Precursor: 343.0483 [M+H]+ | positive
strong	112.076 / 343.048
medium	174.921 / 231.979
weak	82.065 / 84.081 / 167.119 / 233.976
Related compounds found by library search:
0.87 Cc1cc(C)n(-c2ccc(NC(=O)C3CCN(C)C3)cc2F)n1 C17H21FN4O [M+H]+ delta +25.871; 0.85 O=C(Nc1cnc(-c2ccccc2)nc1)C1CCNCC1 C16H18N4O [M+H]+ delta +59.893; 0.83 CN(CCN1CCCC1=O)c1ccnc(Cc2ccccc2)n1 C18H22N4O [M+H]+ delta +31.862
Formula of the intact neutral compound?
C14H19BrN2OS
Functional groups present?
amide; secondary amine; piperidine; thiophene; aryl bromide
Molecular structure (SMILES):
O=C(C1CCNCC1)N(Cc1csc(Br)c1)C1CC1
What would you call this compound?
N-[(5-bromothiophen-3-yl)methyl]-N-cyclopropylpiperidine-4-carboxamide
MS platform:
Bruker timsTOF Pro 2
Energy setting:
20 eV
CCS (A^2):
172.6
